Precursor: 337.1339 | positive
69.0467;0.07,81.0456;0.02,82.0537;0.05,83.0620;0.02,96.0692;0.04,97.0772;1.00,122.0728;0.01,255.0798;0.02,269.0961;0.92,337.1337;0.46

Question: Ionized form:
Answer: [M+H]+
Question: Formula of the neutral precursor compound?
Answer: C15H20N4O3S
Question: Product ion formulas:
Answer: 269.0961 C12H17N2O3S+; 97.0772 C5H9N2+; 96.0692 C5H8N2+; 82.0537 C4H6N2+; 69.0467 C3H5N2+
Question: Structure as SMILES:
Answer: COc1ccccc1S(=O)(=O)N1CCN(C)C(c2ncc[nH]2)C1
Question: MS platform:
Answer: Bruker timsTOF Pro 2
Question: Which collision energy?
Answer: 20/40/60 eV combined
Question: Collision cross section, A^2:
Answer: 172.7
